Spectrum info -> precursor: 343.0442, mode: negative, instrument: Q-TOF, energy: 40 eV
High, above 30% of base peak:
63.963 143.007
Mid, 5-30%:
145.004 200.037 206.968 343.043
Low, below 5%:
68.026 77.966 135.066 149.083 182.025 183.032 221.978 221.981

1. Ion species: [M-H]-
2. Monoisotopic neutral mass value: 344.0510
3. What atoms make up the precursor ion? C13H13ClFN4O2S-
4. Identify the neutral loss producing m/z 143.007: C6H8N4O2S
5. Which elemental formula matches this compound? C13H14ClFN4O2S
6. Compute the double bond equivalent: 8
7. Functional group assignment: sulfonamide; benzene ring; aryl fluoride; aryl chloride
8. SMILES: N(C1CCCn2ncnc21)S(=O)(=O)Cc1ccc(F)c(Cl)c1
